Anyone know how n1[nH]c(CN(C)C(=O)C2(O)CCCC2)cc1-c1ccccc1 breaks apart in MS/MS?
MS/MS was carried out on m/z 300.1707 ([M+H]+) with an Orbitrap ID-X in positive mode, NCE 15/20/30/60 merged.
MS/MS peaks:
peak_mz;rel_int;Annotation
95.049;6;C6H7O+
126.091;6;C7H12NO+
128.062;44;
129.070;30;
144.102;9;C7H14NO2+
145.065;10;
155.060;6;C10H7N2+
157.076;88;C10H9N2+
175.087;10;
188.118;100;C11H14N3+
282.160;12;C17H20N3O+
300.171;11;C17H22N3O2+
